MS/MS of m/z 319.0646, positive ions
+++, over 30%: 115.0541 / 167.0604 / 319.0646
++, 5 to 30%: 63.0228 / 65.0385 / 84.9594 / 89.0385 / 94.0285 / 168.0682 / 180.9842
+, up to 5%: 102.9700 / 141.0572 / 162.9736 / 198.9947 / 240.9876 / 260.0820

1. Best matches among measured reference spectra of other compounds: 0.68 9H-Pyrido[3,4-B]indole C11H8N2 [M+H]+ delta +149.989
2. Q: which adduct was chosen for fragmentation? [M+H]+
3. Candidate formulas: C13H15FO6S (0.0 ppm), C17H10N4OS (-0.7 ppm), C18H16Cl2O (-1.6 ppm), C8H19ClN4O3S2 (-4.4 ppm); 36 CHNOPSFCl formulas within 5 ppm
4. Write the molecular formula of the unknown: C17H10N4OS
5. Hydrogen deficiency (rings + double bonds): 15
6. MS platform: Orbitrap ID-X, MSn scans merged into one pseudo-MS2
7. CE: stepped or merged NCE 20/40/45/60
